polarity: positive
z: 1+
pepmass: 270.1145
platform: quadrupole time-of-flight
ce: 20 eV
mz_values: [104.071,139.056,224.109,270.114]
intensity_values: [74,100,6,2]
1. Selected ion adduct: [M+H]+
2. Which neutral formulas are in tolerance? C10H17F2NO5 (-0.9 ppm), C14H12FN5 (-1.7 ppm), C13H16FNO4 (+3.3 ppm), C7H17FN5O3P (+7.1 ppm); 19 CHNOPSFCl formulas within 10 ppm
3. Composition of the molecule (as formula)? C13H16FNO4
4. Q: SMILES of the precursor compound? O(C)c1ccc(CC(=O)NC(C)(C)C(=O)O)cc1F
